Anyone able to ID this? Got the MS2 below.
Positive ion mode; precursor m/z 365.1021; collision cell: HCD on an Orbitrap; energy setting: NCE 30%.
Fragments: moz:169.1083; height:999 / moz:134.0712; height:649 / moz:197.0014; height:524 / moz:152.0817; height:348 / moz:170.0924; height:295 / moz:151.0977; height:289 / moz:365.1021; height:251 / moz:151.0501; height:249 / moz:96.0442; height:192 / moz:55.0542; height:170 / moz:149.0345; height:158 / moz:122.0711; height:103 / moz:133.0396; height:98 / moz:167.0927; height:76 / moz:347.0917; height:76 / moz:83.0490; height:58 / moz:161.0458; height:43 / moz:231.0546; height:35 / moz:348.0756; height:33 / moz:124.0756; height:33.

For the [M+H]+ case the neutral comes to 365.1021 - 1.0073 = 364.0948 Da.
formula_candidates=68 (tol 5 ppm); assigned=C14H16N6O4S; error=-1.5 ppm; rdbe=10
What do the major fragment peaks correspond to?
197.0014 C7H5N2O3S+, loss of C7H12N4O
169.1083 C7H13N4O+, loss of C7H4N2O3S
152.0817 C7H10N3O+, loss of C7H7N3O3S
151.0977 C7H11N4+, loss of C7H6N2O4S
134.0712 C7H8N3+, loss of C7H9N3O4S
Identification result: 2-oxo-N-{[5-(oxolan-2-yl)-4H-1,2,4-triazol-3-yl]methyl}-2,3-dihydro-1H-1,3-benzodiazole-5-sulfonamide (C14H16N6O4S) with SMILES O=c1[nH]c2ccc(S(=O)(=O)NCc3nc(C4CCCO4)n[nH]3)cc2[nH]1.
